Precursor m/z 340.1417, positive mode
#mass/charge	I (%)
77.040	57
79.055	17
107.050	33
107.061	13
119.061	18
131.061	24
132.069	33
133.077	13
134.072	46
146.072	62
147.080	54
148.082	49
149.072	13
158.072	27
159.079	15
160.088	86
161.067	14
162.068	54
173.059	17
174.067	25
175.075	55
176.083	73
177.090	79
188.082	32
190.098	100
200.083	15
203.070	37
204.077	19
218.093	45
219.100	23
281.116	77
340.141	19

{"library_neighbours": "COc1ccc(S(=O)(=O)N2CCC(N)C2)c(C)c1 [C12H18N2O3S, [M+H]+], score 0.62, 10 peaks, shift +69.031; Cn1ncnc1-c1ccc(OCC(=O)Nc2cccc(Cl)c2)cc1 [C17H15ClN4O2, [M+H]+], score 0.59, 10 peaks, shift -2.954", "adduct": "[M+H]+", "formula": "C17H17N5O3", "diagnostic_ions": "77.040 = phenyl", "smiles": "COc1ccc(NC(=O)COc2ccccc2)cc1-n1nnnc1C", "instrument": "Bruker timsTOF Pro 2", "collision_energy": "20/40/60 eV combined", "ccs": "273.7"}
